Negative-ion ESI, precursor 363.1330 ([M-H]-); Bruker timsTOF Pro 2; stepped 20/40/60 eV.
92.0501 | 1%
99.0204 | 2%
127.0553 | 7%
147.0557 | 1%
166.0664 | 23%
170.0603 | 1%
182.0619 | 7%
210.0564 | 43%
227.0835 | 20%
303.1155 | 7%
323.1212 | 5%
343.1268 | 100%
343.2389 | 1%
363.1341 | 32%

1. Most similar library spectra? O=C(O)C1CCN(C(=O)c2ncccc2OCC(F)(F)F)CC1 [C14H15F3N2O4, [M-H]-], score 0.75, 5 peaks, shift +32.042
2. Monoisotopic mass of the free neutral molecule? 364.1399
3. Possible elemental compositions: C19H19F3N2O2 (+1.1 ppm), C13H24N4O6S (-3.8 ppm), C16H28O5S2 (+6.8 ppm), C14H20N8O2S (-7.5 ppm); 94 CHNOPSFCl formulas within 10 ppm
4. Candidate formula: C19H19F3N2O2
5. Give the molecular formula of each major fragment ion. 343.1268 C19H17F2N2O2-, 303.1155 C19H15N2O2-, 227.0835 C13H11N2O2-, 210.0564 C13H8NO2-, 166.0664 C12H8N-
6. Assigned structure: O=C(NCC(=O)N1CCCC(C(F)(F)F)C1)c1ccc2ccccc2c1
